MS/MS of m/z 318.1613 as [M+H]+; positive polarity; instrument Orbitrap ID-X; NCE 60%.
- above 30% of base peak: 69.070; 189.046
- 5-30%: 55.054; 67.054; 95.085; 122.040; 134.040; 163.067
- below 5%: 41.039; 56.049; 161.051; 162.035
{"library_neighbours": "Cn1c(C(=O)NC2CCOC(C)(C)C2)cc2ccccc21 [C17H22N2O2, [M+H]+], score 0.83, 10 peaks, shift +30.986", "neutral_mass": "317.1540", "candidate_formulas": "C17H20FN3O2 (+0.2 ppm), C18H24NO2P (-1.4 ppm), C10H20FN9S (-1.9 ppm), C12H23F4N3S (-2.7 ppm), C15H25FNO3P (-5.0 ppm); 15 CHNOPSFCl formulas within 5 ppm", "formula": "C17H20FN3O2", "fragments": "189.046 C10H6FN2O+, 95.085 C7H11+, 69.070 C5H9+, 67.054 C5H7+, 55.054 C4H7+", "rdbe": "9", "smiles": "c1ccc(-n2cc(C(=O)NC3CCOC(C)(C)C3)cn2)c(F)c1"}
